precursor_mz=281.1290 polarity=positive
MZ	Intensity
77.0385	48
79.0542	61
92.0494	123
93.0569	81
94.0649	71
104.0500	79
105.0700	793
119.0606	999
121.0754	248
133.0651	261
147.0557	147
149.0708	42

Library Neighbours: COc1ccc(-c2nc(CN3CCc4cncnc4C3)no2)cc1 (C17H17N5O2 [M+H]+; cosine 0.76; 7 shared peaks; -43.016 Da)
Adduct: [M+H]+
Candidate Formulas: C12H19F3N2S (-1.4 ppm), C17H16N2O2 (+1.9 ppm), C14H20ClF3 (+4.1 ppm); 23 CHNOPSFCl formulas within 10 ppm
Formula: C17H16N2O2
Smiles: Cc1cccc2c1CC(C(=O)N1Cc3cccnc3C1)O2
Instrument: Bruker timsTOF Pro 2
Collision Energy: 40 eV
Ccs: 172.8
